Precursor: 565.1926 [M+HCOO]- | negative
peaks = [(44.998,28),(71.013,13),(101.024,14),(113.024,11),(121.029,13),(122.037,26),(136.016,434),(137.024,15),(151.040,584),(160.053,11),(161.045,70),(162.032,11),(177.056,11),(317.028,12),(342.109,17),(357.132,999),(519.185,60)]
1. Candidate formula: C26H32O11
2. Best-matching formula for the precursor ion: C27H33O13-
3. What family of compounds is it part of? Lignans, neolignans and related compounds > Lignan glycosides
4. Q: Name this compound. Symplocosin
5. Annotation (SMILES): COc1cc(C2OCC3C(c4ccc(O)c(OC)c4)OCC23)ccc1OC1OC(CO)C(O)C(O)C1O
6. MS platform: Orbitrap ID-X
7. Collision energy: NCE 15/20/30/60 merged
